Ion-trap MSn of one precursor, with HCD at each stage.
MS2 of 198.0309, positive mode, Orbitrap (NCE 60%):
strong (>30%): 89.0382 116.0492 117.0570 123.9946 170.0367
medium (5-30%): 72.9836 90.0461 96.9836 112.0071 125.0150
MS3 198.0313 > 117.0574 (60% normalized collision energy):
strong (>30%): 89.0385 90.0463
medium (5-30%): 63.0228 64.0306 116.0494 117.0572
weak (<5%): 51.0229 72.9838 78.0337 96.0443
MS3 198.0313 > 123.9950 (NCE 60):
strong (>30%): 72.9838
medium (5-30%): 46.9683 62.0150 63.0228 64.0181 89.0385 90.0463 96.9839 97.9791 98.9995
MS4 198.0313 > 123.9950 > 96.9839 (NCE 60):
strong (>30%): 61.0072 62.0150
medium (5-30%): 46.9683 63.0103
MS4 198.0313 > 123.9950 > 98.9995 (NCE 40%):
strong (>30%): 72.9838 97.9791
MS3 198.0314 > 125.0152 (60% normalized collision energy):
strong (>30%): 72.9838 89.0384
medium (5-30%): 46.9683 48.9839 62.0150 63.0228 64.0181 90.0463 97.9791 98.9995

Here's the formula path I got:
C9H9ClNO2+ -(CH2ClO2)-> C8H7N+
C9H9ClNO2+ -(C3H6O2)-> C6H3ClN+ -(CHN)-> C5H2Cl+
adduct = [M+H]+
formula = C9H8ClNO2
smiles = O=C(O)c1cc(C2CC2)c(Cl)cn1
name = 5-chloro-4-cyclopropylpyridine-2-carboxylic acid
